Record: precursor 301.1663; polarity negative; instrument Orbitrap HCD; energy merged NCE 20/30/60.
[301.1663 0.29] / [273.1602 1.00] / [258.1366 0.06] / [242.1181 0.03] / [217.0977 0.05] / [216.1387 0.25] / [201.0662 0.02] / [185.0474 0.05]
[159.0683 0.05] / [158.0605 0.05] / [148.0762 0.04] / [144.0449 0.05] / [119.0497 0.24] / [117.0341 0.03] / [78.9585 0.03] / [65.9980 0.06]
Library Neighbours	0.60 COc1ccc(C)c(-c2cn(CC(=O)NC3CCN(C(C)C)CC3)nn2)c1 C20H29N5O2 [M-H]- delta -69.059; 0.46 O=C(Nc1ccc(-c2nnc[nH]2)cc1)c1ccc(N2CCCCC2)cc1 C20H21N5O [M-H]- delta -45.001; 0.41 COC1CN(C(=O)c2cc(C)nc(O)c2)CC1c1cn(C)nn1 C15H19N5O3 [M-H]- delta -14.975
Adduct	[M-H]-
Neutral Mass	302.1743
Formula	C16H22N4O2
Precursor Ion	C16H21N4O2-
Rdbe	8
Groups	amide, phenol, benzene ring
Smiles	CC(c1cccc(O)c1)N(C)C(=O)c1cn(C(C)(C)C)nn1
